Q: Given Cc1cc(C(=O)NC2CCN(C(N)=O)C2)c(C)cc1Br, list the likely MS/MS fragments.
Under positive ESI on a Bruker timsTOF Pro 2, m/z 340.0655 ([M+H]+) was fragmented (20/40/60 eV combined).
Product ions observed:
77.040:3 78.047:6 103.055:9 104.063:25 182.981:36 209.992:7 210.976:100 297.060:5 323.040:72 340.067:5
CCS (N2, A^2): 174.4
